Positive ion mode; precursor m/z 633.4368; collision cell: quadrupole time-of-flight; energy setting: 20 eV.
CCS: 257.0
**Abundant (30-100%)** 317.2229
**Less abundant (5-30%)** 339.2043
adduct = [2M+H]+
formula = C19H28N2O2
fragments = 317.2229 C19H29N2O2+
